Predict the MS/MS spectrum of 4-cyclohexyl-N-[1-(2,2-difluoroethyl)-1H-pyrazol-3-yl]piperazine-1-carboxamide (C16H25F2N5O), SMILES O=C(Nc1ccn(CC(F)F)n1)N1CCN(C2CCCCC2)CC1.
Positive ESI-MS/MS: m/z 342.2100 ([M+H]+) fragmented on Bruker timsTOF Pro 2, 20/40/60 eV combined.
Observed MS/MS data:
| m/z | intensidade | atribuição |
| ---: | ---: | ---: |
| 169.171 | 1000 | C10H21N2+ |
| 174.049 | 431 | C6H6F2N3O+ |
| 87.093 | 132 | C4H11N2+ |
| 154.042 | 112 | C6H5FN3O+ |
| 342.211 | 28 | C16H26F2N5O+ |
Collision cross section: 180.1
